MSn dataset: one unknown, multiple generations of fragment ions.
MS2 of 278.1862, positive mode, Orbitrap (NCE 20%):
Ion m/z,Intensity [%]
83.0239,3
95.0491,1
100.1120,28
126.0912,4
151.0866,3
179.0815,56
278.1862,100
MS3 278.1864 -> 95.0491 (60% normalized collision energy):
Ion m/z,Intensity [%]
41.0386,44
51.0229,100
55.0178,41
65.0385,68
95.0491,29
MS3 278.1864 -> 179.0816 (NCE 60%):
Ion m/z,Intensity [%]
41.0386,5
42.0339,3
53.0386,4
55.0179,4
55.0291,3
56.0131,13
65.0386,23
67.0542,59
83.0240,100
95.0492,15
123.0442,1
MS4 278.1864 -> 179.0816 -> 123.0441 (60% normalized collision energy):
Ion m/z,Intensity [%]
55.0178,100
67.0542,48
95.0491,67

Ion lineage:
C15H24N3O2+ -(C9H17N3O)-> C6H7O+
C15H24N3O2+ -(C6H13N)-> C9H11N2O2+ -(C2H4N2)-> C7H7O2+
{"adduct": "[M+H]+", "formula": "C15H23N3O2", "smiles": "Cc1noc(C2C(C(=O)N3CCCCCC3)C2(C)C)n1"}
